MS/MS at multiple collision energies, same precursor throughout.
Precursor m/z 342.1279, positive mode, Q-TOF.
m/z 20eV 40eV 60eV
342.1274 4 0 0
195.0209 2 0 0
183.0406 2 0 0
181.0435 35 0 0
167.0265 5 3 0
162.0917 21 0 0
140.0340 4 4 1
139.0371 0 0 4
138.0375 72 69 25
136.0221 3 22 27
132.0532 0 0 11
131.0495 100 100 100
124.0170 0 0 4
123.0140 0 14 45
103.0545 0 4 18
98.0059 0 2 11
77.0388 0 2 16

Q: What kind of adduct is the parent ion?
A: [M+H]+
Q: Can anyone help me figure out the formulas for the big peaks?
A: 181.0435 C8H9N2OS+; 162.0917 C10H12NO+; 138.0375 C7H8NS+; 136.0221 C7H6NS+; 131.0495 C9H7O+; 123.0140 C6H5NS+; 103.0545 C8H7+; 98.0059 C4H4NS+
Q: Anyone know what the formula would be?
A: C18H19N3O2S
Q: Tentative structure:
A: CN(Cc1cc2ccccc2o1)C(=O)NC(c1nccs1)C1CC1
Q: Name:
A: 3-[(1-benzofuran-2-yl)methyl]-1-[cyclopropyl(1,3-thiazol-2-yl)methyl]-3-methylurea
